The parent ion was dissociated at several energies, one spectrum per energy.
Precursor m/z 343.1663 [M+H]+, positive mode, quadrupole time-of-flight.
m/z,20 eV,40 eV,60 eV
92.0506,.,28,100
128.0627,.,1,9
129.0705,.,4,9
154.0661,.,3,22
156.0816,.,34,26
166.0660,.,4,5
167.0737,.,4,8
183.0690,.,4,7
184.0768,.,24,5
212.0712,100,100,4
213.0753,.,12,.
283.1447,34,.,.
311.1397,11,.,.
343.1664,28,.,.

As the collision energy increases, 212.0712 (C13H10NO2+) gives way to 92.0506 (C6H6N+) as the dominant ion.
{"fragments": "311.1397 C18H19N2O3+, 283.1447 C17H19N2O2+, 212.0712 C13H10NO2+, 184.0768 C12H10NO+, 156.0816 C11H10N+, 154.0661 C11H8N+, 92.0506 C6H6N+", "formula": "C19H22N2O4", "smiles": "CCC(C)(NC(=O)c1cccc(OCc2cccnc2)c1)C(=O)OC"}
